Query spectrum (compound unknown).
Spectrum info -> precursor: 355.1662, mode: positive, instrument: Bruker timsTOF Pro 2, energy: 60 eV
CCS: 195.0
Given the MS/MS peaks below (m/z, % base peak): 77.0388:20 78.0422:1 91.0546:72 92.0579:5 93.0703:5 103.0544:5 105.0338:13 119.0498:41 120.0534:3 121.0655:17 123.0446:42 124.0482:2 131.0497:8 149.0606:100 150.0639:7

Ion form [M+H]+; neutral M computed as 355.1662 - 1.0073 = 354.1589.
Within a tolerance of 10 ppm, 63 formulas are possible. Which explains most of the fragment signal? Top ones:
C17H23FN2O5 -0.5 ppm, 98%
C18H27O5P -1.9 ppm, 95%
C19H27ClO4 -2.4 ppm, 95%
C20H22N2O4 +2.7 ppm, 98%
Tie-break: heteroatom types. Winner C20H22N2O4 (+2.7 ppm, RDBE 11); runner-up C17H23FN2O5 needs more element kinds.
Fragment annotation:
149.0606 C9H9O2+, loss of C11H14N2O2
131.0497 C9H7O+, loss of C11H16N2O3
123.0446 C7H7O2+, loss of C13H16N2O2
121.0655 C8H9O+, loss of C12H14N2O3
119.0498 C8H7O+, loss of C12H16N2O3
105.0338 C7H5O+, loss of C13H18N2O3; benzoyl
93.0703 C7H9+, loss of C13H14N2O4
91.0546 C7H7+, loss of C13H16N2O4; benzyl/tropylium
77.0388 C6H5+, loss of C14H18N2O4; phenyl
Fragmentation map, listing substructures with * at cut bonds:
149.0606 *Cc1ccc2c(c1)OCCO2
121.0655 *C(=O)c1ccccc1C
119.0498 *C(=O)c1ccccc1C
105.0338 *C(=O)c1ccccc1*
Identified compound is N-[(2,3-dihydro-1,4-benzodioxin-6-yl)methyl]-3-[(2-methylphenyl)formamido]propanamide; C20H22N2O4; Cc1ccccc1C(=O)NCCC(=O)NCc1ccc2c(c1)OCCO2
